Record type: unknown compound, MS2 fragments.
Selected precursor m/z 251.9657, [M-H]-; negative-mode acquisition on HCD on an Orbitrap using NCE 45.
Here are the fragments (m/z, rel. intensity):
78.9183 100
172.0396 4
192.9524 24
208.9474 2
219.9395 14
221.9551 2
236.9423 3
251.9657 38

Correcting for [M-H]-, the parent compound comes out at 251.9657 + 1.0073 = 252.9730 Da.
The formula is C10H8BrNO2 (-3.4 ppm, RDBE 7).
Which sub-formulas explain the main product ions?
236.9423 C9H4BrNO2-, loss of a methyl radical (CH3)
219.9395 C9H3BrNO-, loss of methanol (CH4O)
192.9524 C8H4BrN-, loss of C2H3O2
172.0396 C10H6NO2-, loss of hydrogen bromide (BrH)
78.9183 Br-, loss of C10H7NO2; bromide
Annotated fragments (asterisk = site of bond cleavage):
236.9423 *OC(=O)c1c[nH]c2ccc(Br)cc12
219.9395 *C(=O)c1c[nH]c2ccc(Br)cc12
192.9524 *c1c[nH]c2ccc(Br)cc12
172.0396 *c1ccc2[nH]cc(C(=O)OC)c2c1
What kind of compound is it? Organoheterocyclic compounds > Indoles and derivatives
All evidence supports C10H8BrNO2 with the connectivity COC(=O)c1c[nH]c2ccc(Br)cc12.
